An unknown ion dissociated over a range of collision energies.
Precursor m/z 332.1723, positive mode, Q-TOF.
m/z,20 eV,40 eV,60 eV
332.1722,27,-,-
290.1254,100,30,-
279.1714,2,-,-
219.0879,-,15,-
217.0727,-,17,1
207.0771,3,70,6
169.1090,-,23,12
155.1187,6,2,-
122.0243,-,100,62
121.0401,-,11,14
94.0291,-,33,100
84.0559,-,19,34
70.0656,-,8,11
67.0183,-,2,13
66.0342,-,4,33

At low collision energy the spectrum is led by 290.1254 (C13H16N5O3+); at high energy, 94.0291 (C5H4NO+) takes over.
Question: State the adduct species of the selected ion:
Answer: [M+H]+
Question: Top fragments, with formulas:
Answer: 290.1254 C13H16N5O3+; 207.0771 C10H11N2O3+; 169.1090 C7H13N4O+; 122.0243 C6H4NO2+; 121.0401 C6H5N2O+; 94.0291 C5H4NO+; 84.0559 C3H6N3+; 70.0656 C4H8N+
Question: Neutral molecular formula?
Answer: C16H21N5O3
Question: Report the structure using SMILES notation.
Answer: C1CN(C(=O)c2ccnc(OC(C)C)c2)CC(c2nncn2C)O1
Question: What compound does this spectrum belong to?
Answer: 2-(4-methyl-4H-1,2,4-triazol-3-yl)-4-[2-(propan-2-yloxy)pyridine-4-carbonyl]morpholine
